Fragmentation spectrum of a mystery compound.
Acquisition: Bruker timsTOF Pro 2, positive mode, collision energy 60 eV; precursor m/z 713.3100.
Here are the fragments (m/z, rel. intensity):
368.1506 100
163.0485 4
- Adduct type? [2M+Na]+
- So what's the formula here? C17H20FN5O2
- Elucidated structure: CC(C)c1nc(C(=O)NC2CCN(C)C2=O)nn1-c1ccccc1F
